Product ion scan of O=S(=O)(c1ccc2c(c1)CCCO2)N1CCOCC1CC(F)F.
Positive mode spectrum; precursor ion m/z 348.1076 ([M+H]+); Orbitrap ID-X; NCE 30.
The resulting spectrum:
big peaks, 30-100%: 197.0269 [C9H9O3S+]. mid-size peaks, 5-30%: 149.0598 151.0754. small peaks, 0-5%: 105.0698 [C8H9+] 139.0596 150.0726 [C6H10F2NO+].
